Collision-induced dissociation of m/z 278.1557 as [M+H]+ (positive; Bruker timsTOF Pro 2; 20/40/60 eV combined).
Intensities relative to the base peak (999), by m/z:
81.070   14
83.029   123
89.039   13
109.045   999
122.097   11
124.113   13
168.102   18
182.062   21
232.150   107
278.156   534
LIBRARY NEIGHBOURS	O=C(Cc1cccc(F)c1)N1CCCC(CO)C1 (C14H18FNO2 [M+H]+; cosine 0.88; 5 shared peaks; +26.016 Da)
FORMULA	C16H20FNO2
PRECURSOR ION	C16H21FNO2+
DIAGNOSTIC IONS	109.045 = fluorobenzyl
SMILES	O=C(O)C1CC2CCCCC2N1Cc1ccccc1F
NAME	1-[(2-fluorophenyl)methyl]-octahydro-1H-indole-2-carboxylic acid
